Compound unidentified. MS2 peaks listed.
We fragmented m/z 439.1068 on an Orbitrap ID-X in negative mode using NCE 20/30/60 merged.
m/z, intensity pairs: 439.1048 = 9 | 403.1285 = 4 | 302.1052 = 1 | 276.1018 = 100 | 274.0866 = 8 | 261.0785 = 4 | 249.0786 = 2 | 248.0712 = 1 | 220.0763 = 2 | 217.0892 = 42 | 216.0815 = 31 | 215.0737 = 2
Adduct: [M-H]-
Neutral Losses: ClH (hydrogen chloride) to 403.1285
Formula: C23H21ClN2O5
Rdbe: 14
Groups: ester, amide, methoxy, benzene ring, indole
Smiles: COC(=O)c1ccc(C2c3[nH]c4ccccc4c3CC(C(=O)OC)N2C(=O)CCl)cc1
Name: RSL3
